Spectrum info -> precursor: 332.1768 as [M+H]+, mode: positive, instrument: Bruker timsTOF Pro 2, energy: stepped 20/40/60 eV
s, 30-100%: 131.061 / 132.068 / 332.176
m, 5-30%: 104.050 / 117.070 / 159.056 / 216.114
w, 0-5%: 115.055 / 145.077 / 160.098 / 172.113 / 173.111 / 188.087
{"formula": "C21H21N3O", "groups": "amide; benzene ring; pyridine", "smiles": "O=C(Cc1c[nH]c2ncccc12)N(C1CC1)C1CCc2ccccc21"}
